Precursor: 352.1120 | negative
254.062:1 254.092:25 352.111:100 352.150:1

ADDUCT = [M-H]-
CANDIDATE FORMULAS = C9H17F2N9O2S (-0.3 ppm), C11H20F5N3O2S (-1.0 ppm), C19H19N3O2S (-1.5 ppm), C13H18F3N3O5 (-1.6 ppm), C10H21FN7O2PS (-1.8 ppm); 41 CHNOPSFCl formulas within 5 ppm
FORMULA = C19H19N3O2S
GROUPS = amide; benzene ring; indole; pyrrolidine; thiophene
SMILES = O=C(Cc1ccsc1)NC1CCN(C(=O)c2ccc3cc[nH]c3c2)C1
INSTRUMENT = Orbitrap ID-X
COLLISION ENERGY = 20% (normalized)
